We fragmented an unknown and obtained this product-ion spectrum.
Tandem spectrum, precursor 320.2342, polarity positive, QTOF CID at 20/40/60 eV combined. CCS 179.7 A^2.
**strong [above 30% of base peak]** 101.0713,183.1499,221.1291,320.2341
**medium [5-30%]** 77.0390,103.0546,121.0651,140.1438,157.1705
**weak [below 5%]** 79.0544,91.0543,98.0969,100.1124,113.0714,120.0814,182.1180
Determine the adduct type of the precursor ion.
[M+H]+
Q: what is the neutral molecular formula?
C18H29N3O2
In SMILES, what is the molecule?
CC1CCN(C(C)CNC(=O)NC(CO)c2ccccc2)CC1
